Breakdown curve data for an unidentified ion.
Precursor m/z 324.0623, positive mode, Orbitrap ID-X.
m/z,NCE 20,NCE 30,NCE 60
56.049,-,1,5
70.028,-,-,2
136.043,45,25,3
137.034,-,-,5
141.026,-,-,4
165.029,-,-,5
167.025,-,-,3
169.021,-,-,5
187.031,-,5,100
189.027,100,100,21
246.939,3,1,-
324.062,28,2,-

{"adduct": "[M+H]+", "formula": "C11H12F3N3O3S", "smiles": "O=C(Nc1ccc(C(F)(F)F)nc1)N1CCS(=O)(=O)CC1"}
